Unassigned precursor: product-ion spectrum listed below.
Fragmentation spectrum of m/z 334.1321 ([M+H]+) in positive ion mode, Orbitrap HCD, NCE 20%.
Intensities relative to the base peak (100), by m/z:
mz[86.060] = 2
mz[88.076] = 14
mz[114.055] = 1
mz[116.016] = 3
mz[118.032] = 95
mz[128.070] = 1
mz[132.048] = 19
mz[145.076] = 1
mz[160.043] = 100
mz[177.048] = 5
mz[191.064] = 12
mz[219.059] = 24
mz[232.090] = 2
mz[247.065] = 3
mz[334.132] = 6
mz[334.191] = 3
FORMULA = C15H19N5O2S
GROUPS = amide; thioether; benzene ring; morpholine
SMILES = Cc1cccc(C)c1-n1nnnc1SCC(=O)N1CCOCC1
